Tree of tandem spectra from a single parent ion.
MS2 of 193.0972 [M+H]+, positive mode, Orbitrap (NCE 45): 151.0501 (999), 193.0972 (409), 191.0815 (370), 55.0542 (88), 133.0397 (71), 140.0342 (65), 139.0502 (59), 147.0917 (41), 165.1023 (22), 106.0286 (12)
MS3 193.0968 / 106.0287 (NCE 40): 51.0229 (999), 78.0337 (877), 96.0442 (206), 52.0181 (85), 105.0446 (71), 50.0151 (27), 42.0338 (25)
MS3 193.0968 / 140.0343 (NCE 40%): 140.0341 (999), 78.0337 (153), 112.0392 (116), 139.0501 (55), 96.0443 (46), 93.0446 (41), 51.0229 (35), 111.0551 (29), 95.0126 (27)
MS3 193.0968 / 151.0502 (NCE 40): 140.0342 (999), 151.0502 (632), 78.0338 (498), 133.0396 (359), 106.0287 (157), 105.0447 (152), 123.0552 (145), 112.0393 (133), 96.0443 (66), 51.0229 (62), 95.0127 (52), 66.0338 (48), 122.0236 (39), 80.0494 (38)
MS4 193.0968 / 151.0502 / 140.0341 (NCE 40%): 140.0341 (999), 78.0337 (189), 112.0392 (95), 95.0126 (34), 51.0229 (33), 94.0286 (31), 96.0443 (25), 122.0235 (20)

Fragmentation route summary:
C10H13N2O2+, minus C4H9NO gives C6H4NO+
C10H13N2O2+, minus C3H6 gives C7H7N2O2+
Formula	C10H12N2O2
Smiles	O=C(O)c1ccc(N2CCCC2)nc1
